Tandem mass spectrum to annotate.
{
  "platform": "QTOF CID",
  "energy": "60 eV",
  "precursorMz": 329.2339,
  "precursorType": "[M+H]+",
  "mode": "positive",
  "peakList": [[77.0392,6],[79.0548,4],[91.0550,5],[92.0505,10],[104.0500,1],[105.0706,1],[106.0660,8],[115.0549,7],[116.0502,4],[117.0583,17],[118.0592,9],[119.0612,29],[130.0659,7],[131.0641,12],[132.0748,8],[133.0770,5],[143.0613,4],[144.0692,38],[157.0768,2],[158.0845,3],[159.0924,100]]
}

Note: [M+H]+ assumed; M = 329.2339 - 1.0073 = 328.2266 Da.
At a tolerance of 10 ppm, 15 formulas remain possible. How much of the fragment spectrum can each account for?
C19H28N4O +1.0 ppm, 89%
C9H26F2N10O +2.2 ppm, 40%
C12H25FN10 +5.6 ppm, 48%
Best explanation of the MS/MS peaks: C19H28N4O (+1.0 ppm, RDBE 8).
Product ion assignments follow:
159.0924 C10H11N2+, loss of C9H18N2O
144.0692 C9H8N2+, loss of C10H21N2O
119.0612 C7H7N2+, loss of C12H22N2O
106.0660 C7H8N+, loss of C12H21N3O
92.0505 C6H6N+, loss of C13H23N3O
Proposed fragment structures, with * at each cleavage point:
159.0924 *CCc1nn(C)c2ccccc12
144.0692 *Cc1nn(C)c2ccccc12
119.0612 *c1nn(*)c2ccccc12
Structure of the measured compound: 1-(4-ethylcyclohexyl)-3-[2-(1-methyl-1H-indazol-3-yl)ethyl]urea, C19H28N4O, CCC1CCC(NC(=O)NCCc2nn(C)c3ccccc23)CC1.
